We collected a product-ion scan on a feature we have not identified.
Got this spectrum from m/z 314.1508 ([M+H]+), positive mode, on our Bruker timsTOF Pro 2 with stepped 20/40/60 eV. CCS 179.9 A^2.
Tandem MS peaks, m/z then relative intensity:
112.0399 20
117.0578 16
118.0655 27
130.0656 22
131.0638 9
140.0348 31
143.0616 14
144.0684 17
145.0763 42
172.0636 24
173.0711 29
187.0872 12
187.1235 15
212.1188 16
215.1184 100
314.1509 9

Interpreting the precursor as [M+H]+ gives M = 314.1508 - 1.0073, i.e. 313.1435 Da.
The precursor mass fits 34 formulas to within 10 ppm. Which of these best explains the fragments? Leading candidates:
C17H19N3O3 +2.8 ppm, 98%
C11H20N7O2P +6.1 ppm, 90%
C10H16FN9O2 +7.7 ppm, 90%
C12H17F2N7O -8.8 ppm, 85%
Record: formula C17H19N3O3; mass accuracy +2.8 ppm; RDBE 10; chosen by fragment support.
Peak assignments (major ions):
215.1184 C13H15N2O+, loss of C4H5NO2
173.0711 C10H9N2O+, loss of C7H11NO2
172.0636 C10H8N2O+, loss of C7H12NO2
145.0763 C9H9N2+, loss of C8H11NO3
144.0684 C9H8N2+, loss of C8H12NO3
140.0348 C6H6NO3+, loss of C11H14N2
130.0656 C9H8N+, loss of C8H12N2O3
118.0655 C8H8N+, loss of C9H12N2O3
112.0399 C5H6NO2+, loss of C12H14N2O
Assign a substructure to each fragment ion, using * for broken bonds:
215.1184 *CC(=O)Nc1ccc2c(ccn2CCC)c1
145.0763 *Cn1ccc2cc(N*)ccc21
144.0684 *Cn1ccc2cc(N*)ccc21
140.0348 *C(=O)COc1cc(C)on1
Our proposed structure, CCCn1ccc2cc(NC(=O)COc3cc(C)on3)ccc21, matches the formula C17H19N3O3.
